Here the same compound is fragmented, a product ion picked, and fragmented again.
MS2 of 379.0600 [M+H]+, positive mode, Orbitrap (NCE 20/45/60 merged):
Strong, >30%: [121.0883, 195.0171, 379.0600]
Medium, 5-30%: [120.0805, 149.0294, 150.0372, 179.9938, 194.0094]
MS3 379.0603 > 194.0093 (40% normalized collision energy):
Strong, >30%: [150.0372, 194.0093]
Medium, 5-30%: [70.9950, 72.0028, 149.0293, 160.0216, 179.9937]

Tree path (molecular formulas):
C17H19N2O2S3+ -(C8H11NO2S)-> C9H8NS2+
Q: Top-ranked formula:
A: C17H18N2O2S3
Q: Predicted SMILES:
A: Cc1sc(-c2nc(C)cs2)cc1S(=O)(=O)Nc1cc(C)cc(C)c1
Q: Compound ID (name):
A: N-(3,5-dimethylphenyl)-2-methyl-5-(4-methyl-1,3-thiazol-2-yl)thiophene-3-sulfonamide
